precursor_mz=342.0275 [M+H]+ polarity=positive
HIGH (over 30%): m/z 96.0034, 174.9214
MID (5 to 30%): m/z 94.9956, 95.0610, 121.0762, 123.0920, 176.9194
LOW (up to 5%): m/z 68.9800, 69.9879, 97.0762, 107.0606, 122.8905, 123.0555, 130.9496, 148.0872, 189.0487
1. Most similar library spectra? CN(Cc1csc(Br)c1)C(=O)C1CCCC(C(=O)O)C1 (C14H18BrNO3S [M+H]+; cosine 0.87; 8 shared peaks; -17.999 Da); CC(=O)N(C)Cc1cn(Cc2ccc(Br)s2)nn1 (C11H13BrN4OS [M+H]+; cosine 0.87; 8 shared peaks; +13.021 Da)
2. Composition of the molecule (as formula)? C13H16BrN3OS
3. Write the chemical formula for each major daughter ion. 174.9214 C5H4BrS+, 96.0034 C5H4S+, 95.0610 C5H7N2+
4. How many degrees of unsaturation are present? 7
5. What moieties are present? secondary amine; thiophene; imidazole; aryl bromide
6. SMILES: Cn1ccnc1C1OCCC1NCc1csc(Br)c1
7. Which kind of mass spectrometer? Bruker timsTOF Pro 2
8. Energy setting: 60 eV
9. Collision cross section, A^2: 163.8
